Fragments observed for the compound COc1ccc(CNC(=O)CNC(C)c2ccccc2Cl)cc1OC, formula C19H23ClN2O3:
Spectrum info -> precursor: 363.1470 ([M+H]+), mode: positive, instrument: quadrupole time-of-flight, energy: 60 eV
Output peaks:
**Big peaks, over 30%** 151.0761 139.0314 107.0498 103.0548
**Mid-size peaks, 5 to 30%** 135.0446 106.0412 91.0549 90.0463 77.0395
**Small peaks, up to 5%** 118.0419 105.0338 79.0548
CCS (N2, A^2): 187.5
